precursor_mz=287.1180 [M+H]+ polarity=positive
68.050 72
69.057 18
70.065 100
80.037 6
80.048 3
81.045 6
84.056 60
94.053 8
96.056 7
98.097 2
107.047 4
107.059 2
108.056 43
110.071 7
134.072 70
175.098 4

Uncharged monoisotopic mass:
286.1100
Molecular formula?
C11H18N4O3S
Identify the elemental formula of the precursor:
C11H19N4O3S+
Identify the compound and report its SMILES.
CCS(=O)(=O)N1CCC(n2ccc(NC(C)=O)n2)C1
Instrument:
Bruker timsTOF Pro 2
Energy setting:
60 eV
CCS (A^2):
158.8
